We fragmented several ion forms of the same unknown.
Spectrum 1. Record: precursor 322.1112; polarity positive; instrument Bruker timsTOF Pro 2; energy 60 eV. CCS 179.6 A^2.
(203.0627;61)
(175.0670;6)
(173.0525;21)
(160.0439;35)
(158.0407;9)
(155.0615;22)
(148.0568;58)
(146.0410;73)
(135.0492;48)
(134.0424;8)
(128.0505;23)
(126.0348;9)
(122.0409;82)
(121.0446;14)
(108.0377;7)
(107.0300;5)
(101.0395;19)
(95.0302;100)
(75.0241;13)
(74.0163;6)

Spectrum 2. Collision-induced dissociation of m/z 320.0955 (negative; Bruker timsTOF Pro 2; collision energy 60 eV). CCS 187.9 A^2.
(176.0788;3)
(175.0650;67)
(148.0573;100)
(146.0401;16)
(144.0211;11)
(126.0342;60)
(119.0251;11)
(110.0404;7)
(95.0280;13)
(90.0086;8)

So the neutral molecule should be 321.1039 from 322.1112 as [M+H]+; 321.1028 from 320.0955 as [M-H]-.
1. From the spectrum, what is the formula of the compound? C17H12FN5O
2. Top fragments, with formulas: from the [M-H]- precursor, 146.0401 C9H5FN-, 144.0211 C7H2N3O-, 119.0251 C6H3N2O-
3. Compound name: N-(3-cyanopyridin-4-yl)-1-(4-fluorophenyl)-4-methyl-1H-pyrazole-3-carboxamide
4. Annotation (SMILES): Cc1cn(-c2ccc(F)cc2)nc1C(=O)Nc1ccncc1C#N
